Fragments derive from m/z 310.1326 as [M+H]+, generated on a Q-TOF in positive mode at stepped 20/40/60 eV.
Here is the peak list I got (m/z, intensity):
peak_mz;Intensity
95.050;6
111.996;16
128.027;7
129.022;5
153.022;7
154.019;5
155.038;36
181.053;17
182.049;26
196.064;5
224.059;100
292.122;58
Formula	C15H20ClN3O2
Name	1-[4-(3-chloropyridin-2-yl)piperazin-1-yl]-2-cyclopropyl-2-hydroxypropan-1-one
Smiles	CC(O)(C(=O)N1CCN(c2ncccc2Cl)CC1)C1CC1
